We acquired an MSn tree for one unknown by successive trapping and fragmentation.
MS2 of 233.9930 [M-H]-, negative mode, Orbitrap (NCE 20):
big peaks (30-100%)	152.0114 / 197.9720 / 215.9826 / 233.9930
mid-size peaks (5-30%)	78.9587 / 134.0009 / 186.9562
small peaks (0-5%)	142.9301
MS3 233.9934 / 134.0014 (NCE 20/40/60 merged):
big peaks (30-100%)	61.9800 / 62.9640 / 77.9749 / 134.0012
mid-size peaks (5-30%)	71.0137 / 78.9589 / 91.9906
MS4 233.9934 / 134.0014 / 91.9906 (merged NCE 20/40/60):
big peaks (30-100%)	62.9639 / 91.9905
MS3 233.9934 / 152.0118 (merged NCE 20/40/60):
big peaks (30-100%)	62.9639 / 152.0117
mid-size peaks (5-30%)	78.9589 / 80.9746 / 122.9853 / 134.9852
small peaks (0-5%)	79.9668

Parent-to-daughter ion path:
C3H10NO7P2-, minus H5O4P gives C3H5NO3P-, minus C2H2O gives CH3NO2P-
C3H10NO7P2-, minus H3O3P gives C3H7NO4P-
Q: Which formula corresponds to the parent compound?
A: C3H11NO7P2
Q: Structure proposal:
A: NCCC(O)(P(=O)(O)O)P(=O)(O)O
Q: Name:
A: Pamidronic acid
